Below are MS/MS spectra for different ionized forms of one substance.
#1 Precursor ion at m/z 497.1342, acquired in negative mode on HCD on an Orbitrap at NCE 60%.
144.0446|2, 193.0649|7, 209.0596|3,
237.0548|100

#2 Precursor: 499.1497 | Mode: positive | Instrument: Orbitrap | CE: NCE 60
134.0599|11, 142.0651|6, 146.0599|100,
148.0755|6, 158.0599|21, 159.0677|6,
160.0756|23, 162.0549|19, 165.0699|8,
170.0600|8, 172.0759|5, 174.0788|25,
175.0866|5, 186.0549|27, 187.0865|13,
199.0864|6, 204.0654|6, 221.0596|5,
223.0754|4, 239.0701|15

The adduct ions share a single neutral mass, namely 498.1415 from 497.1342 as [M-H]-; 498.1424 from 499.1497 as [M+H]+.
formula: C28H22N2O7
fragments: from the [M+H]+ precursor, 186.0549 C11H8NO2+; 174.0788 C10H10N2O+; 160.0756 C10H10NO+; 158.0599 C10H8NO+; 146.0599 C9H8NO+
smiles: O=C(COc1ccc2c(-c3ccccc3)cc(=O)oc2c1)NC(Cc1c[nH]c2ccc(O)cc12)C(=O)O
name: EiM07-29406
